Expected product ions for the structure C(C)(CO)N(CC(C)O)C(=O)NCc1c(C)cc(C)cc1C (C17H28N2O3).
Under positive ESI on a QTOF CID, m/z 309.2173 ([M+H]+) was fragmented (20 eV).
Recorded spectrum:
134.1181:100 <C6H16NO2+> / 133.1017:35 <C10H13+> / 116.1076:11 <C6H14NO+> / 160.0973:9 <C7H14NO3+>
Ion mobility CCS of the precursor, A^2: 178.1
